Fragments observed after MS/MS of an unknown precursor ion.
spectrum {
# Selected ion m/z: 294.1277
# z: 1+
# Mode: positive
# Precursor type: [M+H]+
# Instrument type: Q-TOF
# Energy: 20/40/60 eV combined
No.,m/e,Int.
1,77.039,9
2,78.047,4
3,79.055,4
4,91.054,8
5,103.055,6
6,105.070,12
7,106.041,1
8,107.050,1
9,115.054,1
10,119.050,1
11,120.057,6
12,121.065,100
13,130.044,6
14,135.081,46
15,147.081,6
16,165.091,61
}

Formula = C14H19N3O2S
Smiles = c1(C(CCO)Nc2nc(CC)ns2)ccc(OC)cc1
